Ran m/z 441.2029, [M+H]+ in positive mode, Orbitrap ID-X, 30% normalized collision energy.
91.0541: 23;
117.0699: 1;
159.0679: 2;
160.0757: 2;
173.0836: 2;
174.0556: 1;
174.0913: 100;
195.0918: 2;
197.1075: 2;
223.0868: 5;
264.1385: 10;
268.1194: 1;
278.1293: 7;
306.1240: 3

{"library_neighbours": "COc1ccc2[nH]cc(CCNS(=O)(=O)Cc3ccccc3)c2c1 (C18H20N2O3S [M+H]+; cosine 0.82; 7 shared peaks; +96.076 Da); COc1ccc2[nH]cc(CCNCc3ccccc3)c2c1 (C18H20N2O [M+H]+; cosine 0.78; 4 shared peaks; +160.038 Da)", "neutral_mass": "440.1961", "candidate_formulas": "C25H24N6O2 (-1.0 ppm), C17H26ClFN10O (-1.7 ppm), C22H33O7P (-1.7 ppm); 85 CHNOPSFCl formulas within 5 ppm", "formula": "C25H24N6O2", "fragments": "174.0913 C11H12NO+, 91.0541 C7H7+", "smiles": "COc1ccc2[nH]cc(CCNC(=O)c3nnn(Cc4ccccc4)c3-n3cccc3)c2c1"}
